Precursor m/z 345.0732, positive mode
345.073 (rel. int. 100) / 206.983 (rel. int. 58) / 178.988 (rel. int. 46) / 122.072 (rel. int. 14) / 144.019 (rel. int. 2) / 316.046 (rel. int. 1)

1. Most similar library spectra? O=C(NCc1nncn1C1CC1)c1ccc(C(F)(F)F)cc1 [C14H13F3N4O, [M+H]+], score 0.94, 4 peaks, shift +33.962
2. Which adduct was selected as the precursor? [M+H]+
3. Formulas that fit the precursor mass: C14H12ClF3N4O (+2.2 ppm), C16H12F4O4 (-3.6 ppm), C10H19ClFN4O2PS (+5.9 ppm); 116 CHNOPSFCl formulas within 10 ppm
4. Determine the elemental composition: C14H12ClF3N4O
5. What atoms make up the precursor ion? C14H13ClF3N4O+
6. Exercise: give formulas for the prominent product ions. 206.983 C8H3ClF3O+; 178.988 C7H3ClF3+; 122.072 C6H8N3+
7. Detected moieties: amide, benzene ring, trifluoromethyl, aryl chloride
8. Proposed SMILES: O=C(NCc1nncn1C1CC1)c1cc(Cl)cc(C(F)(F)F)c1
9. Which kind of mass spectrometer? Bruker timsTOF Pro 2
10. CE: stepped 20/40/60 eV
11. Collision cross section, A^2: 180.6
